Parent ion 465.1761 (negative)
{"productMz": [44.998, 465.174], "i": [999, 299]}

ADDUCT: [M+HCOO]-
NEUTRAL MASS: 420.1784
CANDIDATE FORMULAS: C22H28O8 (-1.2 ppm), C18H24F4N4O3 (-1.3 ppm), C13H30FN4O8P (-1.5 ppm), C18H25ClN8O2 (-2.4 ppm); 76 CHNOPSFCl formulas within 5 ppm
FORMULA: C22H28O8
FRAGMENTS: 44.998 CHO2-
RDBE: 9
NP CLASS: Terpenoids; Diterpenoids; Colensane and Clerodane diterpenoids
GROUPS: ester; lactone; alcohol; furan; epoxide
SMILES: CC(=O)OCC12C(O)CC(C)C3(CC(c4ccoc4)OC3=O)C1CC(O)CC21CO1
NAME: Teumarin
MAIN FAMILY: Lamiaceae
INSTRUMENT: Orbitrap ID-X
COLLISION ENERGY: merged NCE 15/20/60
